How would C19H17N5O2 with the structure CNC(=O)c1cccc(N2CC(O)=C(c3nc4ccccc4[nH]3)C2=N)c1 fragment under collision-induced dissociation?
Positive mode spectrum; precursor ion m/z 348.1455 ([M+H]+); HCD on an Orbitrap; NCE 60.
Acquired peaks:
>30%: 143.0604 145.0760 156.0555 158.0712 170.0713 198.0661 261.1132 289.1084. 5-30%: 163.0865 184.0506 244.0867 246.1017.
